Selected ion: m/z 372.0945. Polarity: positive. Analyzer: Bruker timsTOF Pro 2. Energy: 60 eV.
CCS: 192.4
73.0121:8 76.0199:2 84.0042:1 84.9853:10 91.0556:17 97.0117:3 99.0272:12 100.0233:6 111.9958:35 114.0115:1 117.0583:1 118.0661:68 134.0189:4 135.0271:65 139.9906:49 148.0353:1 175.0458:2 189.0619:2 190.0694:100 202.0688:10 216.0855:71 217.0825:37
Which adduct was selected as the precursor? [M+H]+
Formulas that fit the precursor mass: C14H18N3O7P (-2.7 ppm), C19H18ClN3OS (+3.5 ppm), C11H19F2N5O3S2 (-6.8 ppm), C13H23ClFN3O2S2 (-8.6 ppm); 130 CHNOPSFCl formulas within 10 ppm
What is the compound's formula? C19H18ClN3OS
Inferred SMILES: Cc1ccc(-c2nc(C)c(C(C)NC(=O)c3ccncc3Cl)s2)cc1
Title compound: 3-chloro-N-{1-[4-methyl-2-(4-methylphenyl)-1,3-thiazol-5-yl]ethyl}pyridine-4-carboxamide
